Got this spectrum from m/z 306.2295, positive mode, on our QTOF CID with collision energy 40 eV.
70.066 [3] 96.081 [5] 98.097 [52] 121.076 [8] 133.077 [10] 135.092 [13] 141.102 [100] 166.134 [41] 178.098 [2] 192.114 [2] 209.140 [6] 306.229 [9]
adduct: [M+H]+
formula: C16H27N5O
fragments: 166.134 C9H16N3+; 141.102 C7H13N2O+; 98.097 C6H12N+
diagnostic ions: 70.066 = pyrrolinium (proline/pyrrolidine immonium)
smiles: CN(CC1CCc2nccn2C1)C(=O)NCC1CCCN1C
